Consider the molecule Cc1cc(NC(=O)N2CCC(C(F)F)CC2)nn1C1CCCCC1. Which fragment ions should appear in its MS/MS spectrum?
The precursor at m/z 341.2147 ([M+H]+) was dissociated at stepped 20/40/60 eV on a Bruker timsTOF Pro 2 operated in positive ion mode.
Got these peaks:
341.216 100 C17H27F2N4O+
124.051 70 C5H6N3O+
136.094 57 C6H12F2N+
206.129 26 C11H16N3O+
259.137 12 C11H17F2N4O+
162.073 5 C7H10F2NO+
116.087 5 C6H11FN+
96.081 4 C6H10N+
96.056 3 C4H6N3+
83.086 3 C6H11+
100.057 2 C5H7FN+
